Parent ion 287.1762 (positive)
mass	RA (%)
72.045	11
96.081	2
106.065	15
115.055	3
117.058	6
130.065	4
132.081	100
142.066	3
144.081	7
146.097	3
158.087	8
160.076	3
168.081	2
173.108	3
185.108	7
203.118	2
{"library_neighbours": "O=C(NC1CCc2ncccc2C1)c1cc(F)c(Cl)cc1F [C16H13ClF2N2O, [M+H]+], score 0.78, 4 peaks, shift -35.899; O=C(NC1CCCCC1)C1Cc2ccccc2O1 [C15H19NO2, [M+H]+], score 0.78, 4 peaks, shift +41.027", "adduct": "[M+H]+", "formula": "C17H22N2O2", "fragments": "185.108 C12H13N2+; 144.081 C10H10N+; 132.081 C9H10N+; 106.065 C7H8N+; 72.045 C3H6NO+", "rdbe": "8", "groups": "lactam, tertiary amine, benzene ring", "smiles": "O=C1Nc2ccccc2CCC1N1CCOCC2(CC2)C1", "instrument": "Bruker timsTOF Pro 2", "collision_energy": "40 eV", "ccs": "166.7"}
